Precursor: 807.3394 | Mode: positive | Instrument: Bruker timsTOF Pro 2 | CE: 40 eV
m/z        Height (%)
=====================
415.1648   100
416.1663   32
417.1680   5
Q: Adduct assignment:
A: [2M+Na]+
Q: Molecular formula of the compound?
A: C20H25FN2O5
Q: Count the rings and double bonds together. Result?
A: 9
